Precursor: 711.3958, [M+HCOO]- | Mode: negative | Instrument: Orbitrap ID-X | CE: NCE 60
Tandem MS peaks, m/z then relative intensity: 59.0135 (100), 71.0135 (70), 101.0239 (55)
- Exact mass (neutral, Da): 666.3979
- Assigned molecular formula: C36H58O11
- What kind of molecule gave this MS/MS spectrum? Terpene glycosides
- Anyone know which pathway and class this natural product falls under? Terpenoids > Triterpenoids > Oleanane triterpenoids
- Moieties: carboxylic acid, alcohol, glycoside
- Inferred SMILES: CC1(C)CCC2(C(=O)O)CCC3(C)C(=CCC4C5(C)CC(O)C(OC6OC(CO)C(O)C(O)C6O)C(C)(CO)C5C(O)CC43C)C2C1
- Name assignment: 3-(Hexopyranosyloxy)-2,6,23-trihydroxyolean-12-en-28-oic acid
